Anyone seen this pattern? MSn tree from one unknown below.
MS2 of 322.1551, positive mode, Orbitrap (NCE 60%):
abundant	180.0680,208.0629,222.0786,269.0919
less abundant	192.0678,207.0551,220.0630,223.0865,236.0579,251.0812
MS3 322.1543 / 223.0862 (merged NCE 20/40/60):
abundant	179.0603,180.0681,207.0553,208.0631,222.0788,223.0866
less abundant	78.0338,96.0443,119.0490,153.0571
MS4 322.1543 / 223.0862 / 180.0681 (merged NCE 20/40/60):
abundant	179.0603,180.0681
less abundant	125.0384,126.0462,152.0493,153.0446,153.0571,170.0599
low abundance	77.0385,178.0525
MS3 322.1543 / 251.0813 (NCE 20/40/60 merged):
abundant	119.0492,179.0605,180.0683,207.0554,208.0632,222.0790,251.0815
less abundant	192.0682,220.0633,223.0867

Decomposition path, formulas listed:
C19H20N3O2+, minus C5H9NO gives C14H11N2O+, minus C2H3O gives C12H8N2+
C19H20N3O2+, minus C4H9N gives C15H11N2O2+
- PRECURSOR_TYPE: [M+H]+
- Composition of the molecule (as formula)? C19H19N3O2
- Deduced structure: COc1ccc(-c2c(C(=O)N3CCCC3)nc3ccccn23)cc1
- What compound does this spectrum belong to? 1-[3-(4-METHOXYPHENYL)IMIDAZO[1,2-A]PYRIDINE-2-CARBONYL]PYRROLIDINE
